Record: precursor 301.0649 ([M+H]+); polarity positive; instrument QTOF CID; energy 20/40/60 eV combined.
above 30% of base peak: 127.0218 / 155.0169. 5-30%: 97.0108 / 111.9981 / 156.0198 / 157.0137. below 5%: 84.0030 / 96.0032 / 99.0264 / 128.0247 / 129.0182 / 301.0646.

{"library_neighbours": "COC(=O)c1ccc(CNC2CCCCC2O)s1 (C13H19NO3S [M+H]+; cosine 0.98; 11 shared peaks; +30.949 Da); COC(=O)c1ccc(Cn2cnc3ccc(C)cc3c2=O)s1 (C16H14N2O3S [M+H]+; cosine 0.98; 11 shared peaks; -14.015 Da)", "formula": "C15H12N2O3S", "fragments": "155.0169 C7H7O2S+; 127.0218 C6H7OS+; 111.9981 C5H4OS+; 99.0264 C5H7S+; 97.0108 C5H5S+", "smiles": "COC(=O)c1ccc(Cn2cnc3ccccc3c2=O)s1"}
